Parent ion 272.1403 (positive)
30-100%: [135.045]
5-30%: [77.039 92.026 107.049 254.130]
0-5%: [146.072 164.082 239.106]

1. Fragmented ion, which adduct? [M+H]+
2. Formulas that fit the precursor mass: C14H22ClNO2 (-3.3 ppm), C15H17N3O2 (+3.5 ppm), C9H19F2N3O4 (-4.9 ppm), C7H22ClN7S (-5.8 ppm), C10H18ClN7 (+6.6 ppm); 19 CHNOPSFCl formulas within 10 ppm
3. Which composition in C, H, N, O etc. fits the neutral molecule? C15H17N3O2
4. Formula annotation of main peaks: 254.130 C15H16N3O+; 135.045 C8H7O2+; 107.049 C7H7O+; 92.026 C4H2N3+; 77.039 C6H5+
5. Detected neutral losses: H2O (water) to 254.130
6. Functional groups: amide; methoxy; benzene ring; pyrazole
7. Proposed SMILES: COc1ccc(C(=O)Nc2[nH]nc(C3CC3)c2C)cc1
8. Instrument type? Bruker timsTOF Pro 2
9. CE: 40 eV
10. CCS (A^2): 166.2
